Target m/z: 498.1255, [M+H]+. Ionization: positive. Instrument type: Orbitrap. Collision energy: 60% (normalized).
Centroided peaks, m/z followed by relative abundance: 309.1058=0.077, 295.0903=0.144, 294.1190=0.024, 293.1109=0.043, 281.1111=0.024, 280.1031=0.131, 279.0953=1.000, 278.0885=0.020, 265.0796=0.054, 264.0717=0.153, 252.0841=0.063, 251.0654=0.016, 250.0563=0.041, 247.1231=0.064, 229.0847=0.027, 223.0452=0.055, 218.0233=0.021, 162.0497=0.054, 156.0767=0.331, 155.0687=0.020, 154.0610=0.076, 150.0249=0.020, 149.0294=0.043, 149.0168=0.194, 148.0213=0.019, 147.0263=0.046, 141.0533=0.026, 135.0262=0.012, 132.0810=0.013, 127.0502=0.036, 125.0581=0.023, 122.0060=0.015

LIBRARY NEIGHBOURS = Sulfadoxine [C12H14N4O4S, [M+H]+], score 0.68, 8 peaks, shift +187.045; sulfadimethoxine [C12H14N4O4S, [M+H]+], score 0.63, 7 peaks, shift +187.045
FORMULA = C23H23N5O4S2
PRECURSOR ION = C23H24N5O4S2+
RDBE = 15
GROUPS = methoxy; aniline nitrogen; sulfonamide; benzene ring; thiazole; pyrimidine
SMILES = CCc1ccc(-c2csc(Nc3ccc(S(=O)(=O)Nc4cc(OC)nc(OC)n4)cc3)n2)cc1
